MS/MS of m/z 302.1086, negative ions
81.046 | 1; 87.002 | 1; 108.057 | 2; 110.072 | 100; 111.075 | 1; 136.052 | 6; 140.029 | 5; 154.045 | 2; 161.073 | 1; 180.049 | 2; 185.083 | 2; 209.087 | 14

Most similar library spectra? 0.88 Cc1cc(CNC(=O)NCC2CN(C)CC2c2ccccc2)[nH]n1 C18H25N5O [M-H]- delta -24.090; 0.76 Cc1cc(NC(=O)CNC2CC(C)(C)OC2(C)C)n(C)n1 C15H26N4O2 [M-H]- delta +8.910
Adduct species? [M-H]-
Determine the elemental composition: C14H17N5OS
PRECURSOR_FORMULA: C14H16N5OS-
What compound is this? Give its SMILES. C1(CNc2nc(C3CC3)ns2)(NC(=O)c2ccc[nH]2)CC1
Instrument: Bruker timsTOF Pro 2
CE: 40 eV
CCS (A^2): 176.5
